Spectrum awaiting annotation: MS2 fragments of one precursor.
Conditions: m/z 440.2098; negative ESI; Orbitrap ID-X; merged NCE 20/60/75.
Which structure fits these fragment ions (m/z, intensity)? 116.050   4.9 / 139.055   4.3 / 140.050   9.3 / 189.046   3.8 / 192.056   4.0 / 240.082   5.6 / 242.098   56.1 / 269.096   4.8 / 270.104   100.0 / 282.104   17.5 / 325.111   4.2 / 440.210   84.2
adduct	[M-H]-
formula	C26H27N5O2
groups	amide; tertiary amine; benzene ring; pyridine; morpholine; pyrazole
smiles	O=C(NCCCN1CCOCC1)c1cc(-c2ccccc2)nc2n[nH]c(-c3ccccc3)c12
name	N-[3-(MORPHOLIN-4-YL)PROPYL]-3,6-DIPHENYL-2H-PYRAZOLO[3,4-B]PYRIDINE-4-CARBOXAMIDE
